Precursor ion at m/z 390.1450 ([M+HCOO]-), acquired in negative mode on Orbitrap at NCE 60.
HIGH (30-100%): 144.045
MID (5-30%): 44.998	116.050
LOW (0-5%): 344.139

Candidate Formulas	C18H23ClF3N (-0.9 ppm), C21H19N3O2 (-2.7 ppm), C14H24F4NO2P (-3.7 ppm); 29 CHNOPSFCl formulas within 5 ppm
Formula	C21H19N3O2
Smiles	Cn1cc(CCNC(=O)c2cc(=O)[nH]c3ccccc23)c2ccccc21
